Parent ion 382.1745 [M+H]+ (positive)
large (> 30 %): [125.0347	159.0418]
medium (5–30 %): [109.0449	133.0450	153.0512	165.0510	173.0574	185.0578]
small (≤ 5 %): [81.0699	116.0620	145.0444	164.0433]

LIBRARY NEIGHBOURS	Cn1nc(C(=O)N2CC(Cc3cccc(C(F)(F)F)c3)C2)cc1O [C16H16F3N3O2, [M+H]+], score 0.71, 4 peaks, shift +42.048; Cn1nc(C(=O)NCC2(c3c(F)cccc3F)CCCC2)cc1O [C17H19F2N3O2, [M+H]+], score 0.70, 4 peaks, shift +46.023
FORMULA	C19H22F3N3O2
SMILES	Cn1nc(C(=O)NC(c2cccc(C(F)(F)F)c2)C2CCCCC2)cc1O
INSTRUMENT	Bruker timsTOF Pro 2
COLLISION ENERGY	60 eV
CCS	194.5
